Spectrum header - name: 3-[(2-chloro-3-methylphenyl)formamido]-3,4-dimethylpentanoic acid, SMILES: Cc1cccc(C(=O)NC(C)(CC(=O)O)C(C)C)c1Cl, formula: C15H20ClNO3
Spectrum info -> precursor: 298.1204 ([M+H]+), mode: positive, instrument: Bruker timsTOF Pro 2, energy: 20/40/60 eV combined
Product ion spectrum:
83.0861: 2, 89.0392: 7, 91.0550: 8, 99.0000: 4, 111.0811: 18, 125.0160: 41, 127.0317: 10, 153.0111: 100, 170.0377: 73, 238.0999: 5, 280.1106: 12, 298.1209: 3
Collision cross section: 164.6
